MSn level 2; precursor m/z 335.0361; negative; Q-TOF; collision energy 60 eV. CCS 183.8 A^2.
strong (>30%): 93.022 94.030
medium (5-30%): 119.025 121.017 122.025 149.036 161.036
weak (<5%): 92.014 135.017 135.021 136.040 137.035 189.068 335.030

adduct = [M-H]-
neutral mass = 336.0432
precursor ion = C16H13Cl2N2O2-
formula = C16H14Cl2N2O2
groups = amide, benzene ring, pyridine, pyrrolidine, aryl chloride
smiles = O=C(c1ccc(O)nc1)N1CCCC1c1ccc(Cl)c(Cl)c1
